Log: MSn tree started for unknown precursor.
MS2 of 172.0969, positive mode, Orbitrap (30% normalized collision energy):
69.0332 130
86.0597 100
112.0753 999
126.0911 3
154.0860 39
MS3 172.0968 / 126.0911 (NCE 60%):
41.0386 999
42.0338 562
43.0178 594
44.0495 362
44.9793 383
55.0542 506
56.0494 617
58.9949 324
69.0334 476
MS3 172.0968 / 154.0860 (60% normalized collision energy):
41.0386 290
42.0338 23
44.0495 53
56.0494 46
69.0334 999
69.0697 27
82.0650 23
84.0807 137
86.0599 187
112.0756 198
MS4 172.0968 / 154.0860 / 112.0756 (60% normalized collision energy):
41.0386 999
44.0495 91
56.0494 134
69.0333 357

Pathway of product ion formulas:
C8H14NO3+, minus CH2O2 gives C7H12NO+
C8H14NO3+, minus H2O gives C8H12NO2+, minus C2H2O gives C6H10NO+
1. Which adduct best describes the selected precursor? [M+H]+
2. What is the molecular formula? C8H13NO3
3. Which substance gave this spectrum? 3-(2-oxopyrrolidin-1-yl)butanoic acid
4. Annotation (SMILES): CC(CC(=O)O)N1CCCC1=O
